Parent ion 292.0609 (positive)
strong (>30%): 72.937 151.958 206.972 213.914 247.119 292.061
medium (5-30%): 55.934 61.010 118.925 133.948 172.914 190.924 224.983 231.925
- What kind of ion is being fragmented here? [M+Na]+
- Neutral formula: C12H15NO4S
- Index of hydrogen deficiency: 6
- Which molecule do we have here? 2-(piperidin-1-ylsulfonyl)benzoic acid
- What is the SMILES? O=C(O)c1ccccc1S(=O)(=O)N1CCCCC1
- MS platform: Orbitrap ID-X, MSn scans merged into one pseudo-MS2
- Which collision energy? stepped or merged NCE 20/30/40/60
